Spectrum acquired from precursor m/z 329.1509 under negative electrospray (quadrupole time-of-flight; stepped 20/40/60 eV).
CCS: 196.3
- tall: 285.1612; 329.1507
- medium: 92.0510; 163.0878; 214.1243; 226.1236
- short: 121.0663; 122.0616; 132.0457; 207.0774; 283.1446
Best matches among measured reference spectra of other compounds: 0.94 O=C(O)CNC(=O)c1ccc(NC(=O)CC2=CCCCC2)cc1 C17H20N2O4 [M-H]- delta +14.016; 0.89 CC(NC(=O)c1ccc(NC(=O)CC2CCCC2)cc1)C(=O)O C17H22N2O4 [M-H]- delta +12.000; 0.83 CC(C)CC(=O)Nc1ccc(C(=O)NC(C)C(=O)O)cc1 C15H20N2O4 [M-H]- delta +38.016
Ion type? [M-H]-
Neutral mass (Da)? 330.1580
Possible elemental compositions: C18H22N2O4 (+0.7 ppm), C11H19F5N6 (-2.9 ppm), C9H27N6O3PS (-6.4 ppm), C15H26N2O4S (-9.5 ppm); 48 CHNOPSFCl formulas within 10 ppm
Empirical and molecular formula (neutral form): C18H22N2O4
Proposed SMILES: CC(NC(=O)c1ccc(NC(=O)CC2=CCCCC2)cc1)C(=O)O
